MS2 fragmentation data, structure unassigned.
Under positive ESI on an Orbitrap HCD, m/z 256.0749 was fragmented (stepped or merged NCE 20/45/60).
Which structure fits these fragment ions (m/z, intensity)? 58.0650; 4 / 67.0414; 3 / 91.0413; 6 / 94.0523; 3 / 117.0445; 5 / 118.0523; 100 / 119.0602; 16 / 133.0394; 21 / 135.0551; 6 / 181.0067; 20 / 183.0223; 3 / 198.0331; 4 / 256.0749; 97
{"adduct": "[M+H]+", "formula": "C10H13N3O3S", "smiles": "CC(O)CNS(=O)(=O)c1c[nH]c2ncccc12"}
